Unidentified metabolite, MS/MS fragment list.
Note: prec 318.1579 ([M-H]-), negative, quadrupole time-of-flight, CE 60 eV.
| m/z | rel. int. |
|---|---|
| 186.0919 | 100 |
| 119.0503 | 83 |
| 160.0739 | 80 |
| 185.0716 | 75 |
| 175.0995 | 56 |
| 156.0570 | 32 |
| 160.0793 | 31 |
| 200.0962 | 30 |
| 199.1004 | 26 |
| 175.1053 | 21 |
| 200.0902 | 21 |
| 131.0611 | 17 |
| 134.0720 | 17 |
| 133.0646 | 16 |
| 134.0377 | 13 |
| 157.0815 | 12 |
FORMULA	C15H21N5O3
GROUPS	ester; amide; methoxy; pyrazole
SMILES	c1(-c2c(C)nn(C)c2C)cc(C(=O)NC(C)(C)C(=O)OC)[nH]n1
